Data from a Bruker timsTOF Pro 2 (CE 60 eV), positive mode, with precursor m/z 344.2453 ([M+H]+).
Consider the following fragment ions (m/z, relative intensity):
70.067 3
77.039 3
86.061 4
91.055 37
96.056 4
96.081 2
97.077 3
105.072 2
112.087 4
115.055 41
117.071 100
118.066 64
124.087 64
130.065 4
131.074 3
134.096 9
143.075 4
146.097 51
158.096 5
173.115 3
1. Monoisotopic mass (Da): 343.2372
2. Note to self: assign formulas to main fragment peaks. 146.097 C10H12N+, 124.087 C6H10N3+, 118.066 C8H8N+, 117.071 C9H9+, 115.055 C9H7+
3. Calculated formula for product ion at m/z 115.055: C9H7+
4. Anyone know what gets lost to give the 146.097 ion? C9H18N4O
5. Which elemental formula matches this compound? C19H29N5O
6. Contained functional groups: tertiary amine; benzene ring; morpholine
7. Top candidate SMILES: CCn1c(C)nnc1CN(C)CC1OCCN(C)C1c1ccccc1
